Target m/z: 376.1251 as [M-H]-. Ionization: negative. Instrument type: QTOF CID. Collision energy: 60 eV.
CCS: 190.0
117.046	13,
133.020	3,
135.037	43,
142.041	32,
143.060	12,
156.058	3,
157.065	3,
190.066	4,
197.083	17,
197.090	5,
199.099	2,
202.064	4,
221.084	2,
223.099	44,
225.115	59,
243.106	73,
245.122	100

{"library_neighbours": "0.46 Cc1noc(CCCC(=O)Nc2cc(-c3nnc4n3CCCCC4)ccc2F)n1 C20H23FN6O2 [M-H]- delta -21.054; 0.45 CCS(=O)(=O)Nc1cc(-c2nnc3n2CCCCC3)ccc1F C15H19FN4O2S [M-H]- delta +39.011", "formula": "C17H20FN5O2S", "precursor_ion": "C17H19FN5O2S-", "fragments": "245.122 C13H14FN4-, 243.106 C13H12FN4-, 225.115 C13H13N4-, 223.099 C13H11N4-, 197.083 C11H9N4-", "smiles": "N#CCCCS(=O)(=O)Nc1ccc(F)c(-c2nnc3n2CCCCC3)c1"}
